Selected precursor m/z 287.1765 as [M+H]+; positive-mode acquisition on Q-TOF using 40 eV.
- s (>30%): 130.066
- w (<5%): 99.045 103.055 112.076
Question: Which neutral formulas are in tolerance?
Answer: C14H23FN2O3 (-0.2 ppm), C12H25F3N2S (+0.6 ppm), C10H22N8S (+1.4 ppm), C7H23FN8OS (-2.6 ppm), C17H22N2O2 (+3.8 ppm); 18 CHNOPSFCl formulas within 10 ppm
Question: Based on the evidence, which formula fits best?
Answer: C17H22N2O2
Question: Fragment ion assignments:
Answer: 130.066 C9H8N+, 112.076 C6H10NO+
Question: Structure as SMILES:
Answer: CCOC1CC(C(=O)N(C)Cc2cccc3[nH]ccc23)C1
